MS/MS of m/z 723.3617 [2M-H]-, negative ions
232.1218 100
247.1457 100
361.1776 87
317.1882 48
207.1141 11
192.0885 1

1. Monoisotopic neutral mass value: 362.1842
2. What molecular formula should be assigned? C19H26N2O5
3. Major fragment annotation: 361.1776 C19H25N2O5-, 317.1882 C18H25N2O3-, 247.1457 C14H19N2O2-
4. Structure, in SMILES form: COc1ccc(NC(=O)C(C)(C)C(=O)O)cc1NC(=O)C1CCCCC1
5. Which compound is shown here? 2-[(3-cyclohexaneamido-4-methoxyphenyl)carbamoyl]-2,2-dimethylacetic acid
6. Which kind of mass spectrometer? Bruker timsTOF Pro 2
7. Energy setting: 20/40/60 eV combined
8. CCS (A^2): 263.5
